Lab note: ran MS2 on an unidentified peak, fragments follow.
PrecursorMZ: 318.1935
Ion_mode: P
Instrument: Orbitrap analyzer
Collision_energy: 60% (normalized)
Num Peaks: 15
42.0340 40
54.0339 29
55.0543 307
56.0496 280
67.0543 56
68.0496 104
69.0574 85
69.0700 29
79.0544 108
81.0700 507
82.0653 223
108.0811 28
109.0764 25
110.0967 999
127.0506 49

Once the [M+H]+ adduct is accounted for, M = 318.1935 - 1.0073 = 317.1862 Da.
At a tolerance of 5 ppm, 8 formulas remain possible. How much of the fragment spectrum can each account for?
C13H24FN5O3 -0.3 ppm, 100%
C14H28N3O3P -1.9 ppm, 100%
C15H28ClN3O2 -2.5 ppm, 100%
C16H23N5O2 +3.3 ppm, 100%
Tied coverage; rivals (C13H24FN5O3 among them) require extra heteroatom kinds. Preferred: C16H23N5O2, +3.3 ppm, RDBE 8.
Top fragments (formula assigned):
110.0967 C7H12N+, loss of C9H12N4O2
82.0653 C5H8N+, loss of C11H16N4O2
81.0700 C6H9+, loss of C10H15N5O2
56.0496 C3H6N+, loss of C13H18N4O2
55.0543 C4H7+, loss of C12H17N5O2
Substructure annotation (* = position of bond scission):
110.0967 *CCN1CCC(*)CC1
82.0653 *C1CCN(*)CC1
Our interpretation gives 5-methoxy-2-({1-[2-(4-methyl-1H-pyrazol-1-yl)ethyl]piperidin-4-yl}oxy)pyrimidine (C16H23N5O2): COc1cnc(OC2CCN(CCn3cc(C)cn3)CC2)nc1
Isomers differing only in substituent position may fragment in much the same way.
